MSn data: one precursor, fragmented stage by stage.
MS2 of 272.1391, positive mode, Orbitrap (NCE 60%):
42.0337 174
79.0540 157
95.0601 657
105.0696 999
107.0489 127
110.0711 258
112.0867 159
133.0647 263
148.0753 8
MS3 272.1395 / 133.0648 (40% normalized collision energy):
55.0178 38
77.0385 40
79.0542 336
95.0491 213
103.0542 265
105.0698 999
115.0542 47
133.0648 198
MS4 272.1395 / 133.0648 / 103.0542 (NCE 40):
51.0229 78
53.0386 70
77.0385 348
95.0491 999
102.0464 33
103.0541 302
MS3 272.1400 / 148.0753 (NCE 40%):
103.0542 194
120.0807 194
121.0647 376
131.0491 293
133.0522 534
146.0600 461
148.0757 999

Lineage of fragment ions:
C15H18N3O2+, minus C6H9N3O gives C9H9O+, minus CH2O gives C8H7+
C15H18N3O2+, minus C6H8N2O gives C9H10NO+
Adduct	[M+H]+
Formula	C15H17N3O2
Smiles	Cc1n[nH]c(C)c1NC(=O)C1COc2ccccc2C1
